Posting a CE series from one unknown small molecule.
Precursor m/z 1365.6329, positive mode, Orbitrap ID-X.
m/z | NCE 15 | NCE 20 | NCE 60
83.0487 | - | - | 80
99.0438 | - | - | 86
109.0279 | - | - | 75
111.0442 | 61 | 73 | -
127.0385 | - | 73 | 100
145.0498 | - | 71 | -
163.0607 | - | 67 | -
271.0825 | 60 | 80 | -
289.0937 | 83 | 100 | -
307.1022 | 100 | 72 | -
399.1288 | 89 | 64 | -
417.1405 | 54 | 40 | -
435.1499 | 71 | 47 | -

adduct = [M+H]+
fragments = 163.0607 C6H11O5+, 145.0498 C6H9O4+, 127.0385 C6H7O3+, 99.0438 C5H7O2+
formula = C64H100O31
class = Lipids and lipid-like molecules > Prenol lipids
smiles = O1C(=O)C23CCC(C)(C)CC2C2=CCC4C5(C)CC(O)C(OC6OC(CO)C(O)C(O)C6OC6OC(COC(=O)CC(C)(O)CC(=O)OC7C(C)OC(OC8C1OCC(O)C8O)C(O)C7OC1OCC(O)C(O)C1O)C(O)C(O)C6O)C(C)(CO)C5CCC4(C)C2(C)CC3O
name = Tubeimoside III
